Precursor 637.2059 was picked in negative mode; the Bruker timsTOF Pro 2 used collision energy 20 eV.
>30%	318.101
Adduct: [2M-H]-
Formula: C17H13N5O2
Fragments: 318.101 C17H12N5O2-
Rdbe: 14
